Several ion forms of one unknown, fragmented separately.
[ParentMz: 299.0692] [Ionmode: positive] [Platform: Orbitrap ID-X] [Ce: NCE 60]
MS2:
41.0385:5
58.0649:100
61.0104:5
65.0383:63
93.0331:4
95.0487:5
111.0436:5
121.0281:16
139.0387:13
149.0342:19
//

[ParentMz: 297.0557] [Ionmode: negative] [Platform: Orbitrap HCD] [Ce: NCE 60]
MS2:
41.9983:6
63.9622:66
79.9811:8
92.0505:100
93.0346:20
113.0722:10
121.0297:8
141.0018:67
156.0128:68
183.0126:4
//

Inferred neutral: 298.0619 from 299.0692 as [M+H]+; 298.0630 from 297.0557 as [M-H]-
Formula	C12H14N2O5S
Fragments	from the [M+H]+ precursor, 121.0281 C7H5O2+, 95.0487 C6H7O+, 93.0331 C6H5O+, 58.0649 C3H8N+, 41.0385 C3H5+
Smiles	O=C(CNS(=O)(=O)c1ccc(C(=O)O)cc1)NC1CC1
